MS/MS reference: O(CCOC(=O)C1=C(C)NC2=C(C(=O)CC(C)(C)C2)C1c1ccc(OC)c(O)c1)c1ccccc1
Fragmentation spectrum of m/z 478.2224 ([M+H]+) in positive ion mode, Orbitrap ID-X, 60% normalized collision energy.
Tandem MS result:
178.050 12
189.115 5
216.102 5
234.113 100
354.170 6
